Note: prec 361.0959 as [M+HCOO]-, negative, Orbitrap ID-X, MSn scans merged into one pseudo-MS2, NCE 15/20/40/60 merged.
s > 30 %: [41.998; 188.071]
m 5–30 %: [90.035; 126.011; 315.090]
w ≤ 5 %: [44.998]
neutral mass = 316.0979
precursor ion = C18H18ClN2O4-
fragments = 188.071 C11H10NO2-; 126.011 C6H5ClN-; 41.998 CNO-
diagnostic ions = 41.998 = cyanate
formula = C17H17ClN2O2
rdbe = 10
groups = alcohol; urea; benzene ring; aryl chloride
smiles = O=C(NCC1(O)CCc2ccccc21)Nc1ccccc1Cl
